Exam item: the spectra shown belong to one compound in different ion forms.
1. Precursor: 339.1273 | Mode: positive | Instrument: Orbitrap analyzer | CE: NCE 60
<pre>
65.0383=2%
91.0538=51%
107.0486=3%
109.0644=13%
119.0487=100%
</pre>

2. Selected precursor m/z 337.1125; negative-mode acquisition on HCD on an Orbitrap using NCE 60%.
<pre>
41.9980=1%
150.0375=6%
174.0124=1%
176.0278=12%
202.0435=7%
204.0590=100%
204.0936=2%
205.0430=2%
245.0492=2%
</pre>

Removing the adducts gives 338.1200 from 339.1273 as [M+H]+, 338.1198 from 337.1125 as [M-H]-.
formula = C18H18N4OS
fragments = from the [M+H]+ precursor, 119.0487 C8H7O+, 91.0538 C7H7+
smiles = Cc1ccccc1C(=O)NNc1ncnc2sc3c(c12)CCCC3
